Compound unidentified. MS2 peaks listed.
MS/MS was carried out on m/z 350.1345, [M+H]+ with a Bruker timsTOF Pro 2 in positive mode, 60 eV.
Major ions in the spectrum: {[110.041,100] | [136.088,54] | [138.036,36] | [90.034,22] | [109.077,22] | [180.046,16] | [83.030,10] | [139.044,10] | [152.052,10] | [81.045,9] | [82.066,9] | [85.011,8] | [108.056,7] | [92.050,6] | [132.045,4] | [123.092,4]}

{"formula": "C17H20FN3O2S", "groups": "amide; benzene ring; thiazole; aryl fluoride", "smiles": "CC(=O)Nc1cc(C(=O)NCCc2csc(C(C)C)n2)ccc1F"}
